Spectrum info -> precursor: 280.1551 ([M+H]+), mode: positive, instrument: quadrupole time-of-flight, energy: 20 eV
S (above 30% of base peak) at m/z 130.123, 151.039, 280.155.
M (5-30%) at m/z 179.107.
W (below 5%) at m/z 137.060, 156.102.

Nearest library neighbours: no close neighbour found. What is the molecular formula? C15H21NO4. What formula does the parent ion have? C15H22NO4+. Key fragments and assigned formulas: 151.039 C8H7O3+; 137.060 C8H9O2+; 130.123 C7H16NO+. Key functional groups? amide; phenol; methoxy; benzene ring; morpholine. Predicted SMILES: COc1ccc(C(=O)N2CC(C)(C)OCC2C)c(O)c1.
